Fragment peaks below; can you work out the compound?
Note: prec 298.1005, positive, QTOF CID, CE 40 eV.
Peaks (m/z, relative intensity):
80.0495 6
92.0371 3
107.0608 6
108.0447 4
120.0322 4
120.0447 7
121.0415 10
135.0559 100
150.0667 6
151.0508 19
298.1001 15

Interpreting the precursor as [M+H]+ gives M = 298.1005 - 1.0073, i.e. 297.0932 Da.
Mass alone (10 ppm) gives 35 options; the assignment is C13H13F2N3O3, error +2.4 ppm, RDBE 8.
Formulas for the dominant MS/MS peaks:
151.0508 C7H7N2O2+, loss of C6H7F2NO
150.0667 C7H8N3O+, loss of C6H6F2O2
120.0322 C6H4N2O+, loss of C7H10F2NO2
108.0447 C6H6NO+, loss of C7H8F2N2O2
80.0495 C5H6N+, loss of C8H8F2N2O3
Solution: 4-[5-(5,5-difluorooxan-2-yl)-1,2,4-oxadiazol-3-yl]-3-methoxypyridine (C13H13F2N3O3), SMILES COc1cnccc1-c1noc(C2CCC(F)(F)CO2)n1.
The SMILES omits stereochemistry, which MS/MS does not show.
